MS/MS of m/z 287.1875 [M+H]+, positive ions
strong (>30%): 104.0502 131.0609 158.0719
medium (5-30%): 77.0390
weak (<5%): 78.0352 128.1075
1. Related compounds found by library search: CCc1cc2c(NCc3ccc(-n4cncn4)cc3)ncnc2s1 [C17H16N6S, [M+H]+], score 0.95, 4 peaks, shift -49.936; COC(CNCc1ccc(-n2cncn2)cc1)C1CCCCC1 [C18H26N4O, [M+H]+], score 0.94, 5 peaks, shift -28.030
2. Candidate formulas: C13H23FN4O2 (-1.0 ppm), C16H22N4O (+3.0 ppm), C16H30S2 (+4.6 ppm), C11H22F4N4 (+7.6 ppm), C13H26N4OS (-8.8 ppm); 11 CHNOPSFCl formulas within 10 ppm
3. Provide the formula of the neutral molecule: C16H22N4O
4. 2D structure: OCC1CCCCN(Cc2ccc(-n3cncn3)cc2)C1
5. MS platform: Bruker timsTOF Pro 2
6. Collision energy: 40 eV
7. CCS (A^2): 238.0
